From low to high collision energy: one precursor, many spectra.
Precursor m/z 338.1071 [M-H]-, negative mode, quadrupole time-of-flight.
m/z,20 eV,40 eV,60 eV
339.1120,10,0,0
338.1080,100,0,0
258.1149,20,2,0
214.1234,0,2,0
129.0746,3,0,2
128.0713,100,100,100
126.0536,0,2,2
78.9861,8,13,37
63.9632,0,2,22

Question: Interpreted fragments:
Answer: 258.1149 C15H16NO3-, 128.0713 C6H10NO2-, 78.9861 CH3O2S-, 63.9632 O2S-
Question: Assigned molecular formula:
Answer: C16H21NO5S
Question: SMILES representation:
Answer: CS(=O)(=O)C(Cc1ccccc1)C(=O)N1CCC(C(=O)O)CC1
